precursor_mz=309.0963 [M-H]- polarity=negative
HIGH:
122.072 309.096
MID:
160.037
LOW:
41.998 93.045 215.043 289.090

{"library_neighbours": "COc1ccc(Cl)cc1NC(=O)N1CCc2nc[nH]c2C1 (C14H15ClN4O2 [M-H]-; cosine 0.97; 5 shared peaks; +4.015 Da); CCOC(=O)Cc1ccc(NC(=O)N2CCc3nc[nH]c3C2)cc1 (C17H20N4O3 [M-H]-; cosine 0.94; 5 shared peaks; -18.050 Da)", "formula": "C14H13F3N4O", "fragments": "160.037 C7H5F3N-; 122.072 C6H8N3-; 93.045 C5H5N2-", "smiles": "C(F)(F)(F)c1ccccc1NC(=O)N1CCc2nc[nH]c2C1", "name": "N-[2-(TRIFLUOROMETHYL)PHENYL]-1H,4H,5H,6H,7H-IMIDAZO[4,5-C]PYRIDINE-5-CARBOXAMIDE", "instrument": "Orbitrap ID-X", "collision_energy": "NCE 20"}
